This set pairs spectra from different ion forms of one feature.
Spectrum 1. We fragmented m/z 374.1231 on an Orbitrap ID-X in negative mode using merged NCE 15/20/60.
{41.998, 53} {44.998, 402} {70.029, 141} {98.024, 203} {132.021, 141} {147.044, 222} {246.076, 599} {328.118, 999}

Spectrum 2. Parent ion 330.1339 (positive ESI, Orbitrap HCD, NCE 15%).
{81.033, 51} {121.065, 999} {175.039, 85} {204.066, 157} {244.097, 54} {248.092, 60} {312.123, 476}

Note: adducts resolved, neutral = 329.1249 from 374.1231 as [M+HCOO]-, 329.1266 from 330.1339 as [M+H]+.
1. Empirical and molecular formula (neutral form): C18H19NO5
2. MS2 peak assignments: from the [M+HCOO]- precursor, 328.118 C18H18NO5-; 246.076 C13H12NO4-; 147.044 C9H7O2-; 98.024 C4H4NO2-; 70.029 C3H4NO-
3. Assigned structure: COc1cccc2cc(C(=O)NCC(C)(O)Cc3ccco3)oc12
